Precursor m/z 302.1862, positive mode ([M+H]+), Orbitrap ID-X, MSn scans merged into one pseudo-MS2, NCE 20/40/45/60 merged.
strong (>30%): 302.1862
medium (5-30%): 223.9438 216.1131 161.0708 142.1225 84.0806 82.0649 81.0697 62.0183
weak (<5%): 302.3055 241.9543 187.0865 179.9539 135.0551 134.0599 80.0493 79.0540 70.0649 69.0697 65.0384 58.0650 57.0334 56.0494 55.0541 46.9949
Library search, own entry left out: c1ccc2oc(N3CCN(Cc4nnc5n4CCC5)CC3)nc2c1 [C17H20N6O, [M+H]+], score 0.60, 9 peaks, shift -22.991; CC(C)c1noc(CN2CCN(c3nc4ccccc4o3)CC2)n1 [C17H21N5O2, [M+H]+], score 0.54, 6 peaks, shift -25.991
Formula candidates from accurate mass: C17H23N3O2 (-0.3 ppm), C9H25ClFN7O (-1.3 ppm), C12H24ClN7 (+2.5 ppm), C12H26F3N3S (-3.4 ppm), C14H24FN3O3 (-4.1 ppm); 10 CHNOPSFCl formulas within 5 ppm
Which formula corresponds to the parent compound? C17H23N3O2
Tentative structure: c1ccc2oc(N3CCN(CC4CCCOC4)CC3)nc2c1
